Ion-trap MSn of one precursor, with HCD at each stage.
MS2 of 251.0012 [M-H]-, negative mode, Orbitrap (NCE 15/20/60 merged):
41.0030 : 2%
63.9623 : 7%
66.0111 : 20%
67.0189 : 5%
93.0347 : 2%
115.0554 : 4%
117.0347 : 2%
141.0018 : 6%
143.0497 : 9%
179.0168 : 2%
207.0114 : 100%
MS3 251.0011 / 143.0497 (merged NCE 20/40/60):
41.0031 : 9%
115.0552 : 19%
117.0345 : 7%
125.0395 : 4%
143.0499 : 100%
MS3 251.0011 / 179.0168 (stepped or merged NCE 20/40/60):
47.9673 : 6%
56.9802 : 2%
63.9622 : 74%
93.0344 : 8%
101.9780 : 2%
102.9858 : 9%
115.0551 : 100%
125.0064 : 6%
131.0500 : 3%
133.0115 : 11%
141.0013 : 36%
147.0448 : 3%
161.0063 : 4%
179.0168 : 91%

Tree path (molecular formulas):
C11H7O5S-, minus C2O3 gives C9H7O2S-
Chemical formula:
C11H8O5S
Canonical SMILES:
OC(=O)c1ccoc1S(=O)(=O)c1ccccc1
